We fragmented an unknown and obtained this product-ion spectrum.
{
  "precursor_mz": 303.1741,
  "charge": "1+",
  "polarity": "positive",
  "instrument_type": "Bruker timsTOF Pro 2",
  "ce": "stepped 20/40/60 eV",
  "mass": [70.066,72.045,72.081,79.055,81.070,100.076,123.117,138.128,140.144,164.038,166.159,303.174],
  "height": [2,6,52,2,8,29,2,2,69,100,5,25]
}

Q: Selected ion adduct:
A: [M+H]+
Q: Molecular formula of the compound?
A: C14H26N2O3S
Q: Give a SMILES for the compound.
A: C(C)(C(=O)N(C)C)S(=O)(=O)N1CCCC2(CCCC2)C1
